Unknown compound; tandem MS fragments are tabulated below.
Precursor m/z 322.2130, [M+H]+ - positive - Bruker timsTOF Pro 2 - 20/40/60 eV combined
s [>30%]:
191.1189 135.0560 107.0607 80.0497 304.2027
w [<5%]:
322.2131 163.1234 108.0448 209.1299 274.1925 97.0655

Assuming [M+H]+, subtracting the adduct gives 322.2130 - 1.0073 = 321.2057 Da for the neutral.
Tolerance 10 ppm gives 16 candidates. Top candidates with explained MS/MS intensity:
C10H27N9OS -0.6 ppm, 25%
C17H27N3O3 +1.5 ppm, 100%
C15H24FN7 -6.2 ppm, 34%
C10H24FN9O2 +6.3 ppm, 58%
C13H23N9O +9.9 ppm, 88%
Result: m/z 274.1925 explained (C16H24N3O+, C17H27N3O3); not explained (C13H23N9O).
Looks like C17H27N3O3 is the answer: fragments fit, +1.5 ppm, RDBE 6.
Formulas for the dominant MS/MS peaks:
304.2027 C17H26N3O2+, loss of water (H2O)
191.1189 C11H15N2O+, loss of C6H13NO2
135.0560 C7H7N2O+, loss of C10H21NO2
107.0607 C6H7N2+, loss of C11H21NO3
80.0497 C5H6N+, loss of C12H22N2O3
Pieces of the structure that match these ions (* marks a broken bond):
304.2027 *C1(CNC(=O)c2cnn(C(C)CC)c2C2CC2)CCOCC1
191.1189 *C(=O)c1cnn(C(C)CC)c1C1CC1
135.0560 *C(=O)c1cnn(*)c1C1CC1
107.0607 *c1cnn(*)c1C1CC1
Note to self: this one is CCC(C)n1ncc(C(=O)NCC2(O)CCOCC2)c1C1CC1, C17H27N3O3.
